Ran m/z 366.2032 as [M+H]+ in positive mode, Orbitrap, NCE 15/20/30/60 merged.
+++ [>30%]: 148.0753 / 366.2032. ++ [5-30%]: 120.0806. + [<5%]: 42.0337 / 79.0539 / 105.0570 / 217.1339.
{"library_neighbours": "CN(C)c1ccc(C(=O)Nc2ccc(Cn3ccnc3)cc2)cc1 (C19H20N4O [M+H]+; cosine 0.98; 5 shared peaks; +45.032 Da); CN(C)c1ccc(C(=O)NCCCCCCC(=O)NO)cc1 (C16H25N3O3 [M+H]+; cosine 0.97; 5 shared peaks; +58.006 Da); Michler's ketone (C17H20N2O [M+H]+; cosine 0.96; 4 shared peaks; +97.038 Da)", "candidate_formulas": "C19H23N7O (-1.3 ppm), C14H23F4N7 (+2.2 ppm), C16H32FN3OS2 (-3.2 ppm), C21H32ClNS (+4.2 ppm), C16H24FN7O2 (-4.5 ppm); 19 CHNOPSFCl formulas within 5 ppm", "formula": "C19H23N7O", "smiles": "CN(C)c1ccc(C(=O)N2CCN(c3cc(C)n4cnnc4n3)CC2)cc1", "name": "N,N-DIMETHYL-4-(4-{5-METHYL-[1,2,4]TRIAZOLO[4,3-A]PYRIMIDIN-7-YL}PIPERAZINE-1-CARBONYL)ANILINE"}
